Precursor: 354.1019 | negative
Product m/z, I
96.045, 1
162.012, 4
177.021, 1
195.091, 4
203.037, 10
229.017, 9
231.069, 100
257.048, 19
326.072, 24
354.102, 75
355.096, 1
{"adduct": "[M-H]-", "candidate_formulas": "C19H18ClN3O2 (+1.2 ppm), C16H22Cl2F3N (+2.9 ppm), C17H17N5O2S (-3.2 ppm), C11H15FN9O2P (+6.0 ppm); 83 CHNOPSFCl formulas within 10 ppm", "formula": "C19H18ClN3O2", "fragments": "326.072 C17H13ClN3O2-; 257.048 C14H10ClN2O-; 231.069 C13H12ClN2-; 229.017 C12H6ClN2O-; 203.037 C11H8ClN2-; 162.012 C9H5ClN-", "neutral_losses": "C2H4 (ethylene) to 326.072", "smiles": "O=C(NCc1ccco1)C1CCCN1c1ccnc2ccc(Cl)cc12", "instrument": "Bruker timsTOF Pro 2", "collision_energy": "20 eV", "ccs": "184.5"}
